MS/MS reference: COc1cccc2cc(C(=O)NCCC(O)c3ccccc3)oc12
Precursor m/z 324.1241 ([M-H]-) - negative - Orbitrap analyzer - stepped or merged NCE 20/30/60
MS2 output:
41.003 4 C2HO-
41.998 49 CNO-
44.014 42 CH2NO-
104.026 7 C7H4O-
117.034 4 C8H5O-
119.050 97 C8H7O-
132.021 100 C8H4O2-
147.044 48 C9H7O2-
176.071 5 C10H10NO2-
324.124 89 C19H18NO4-
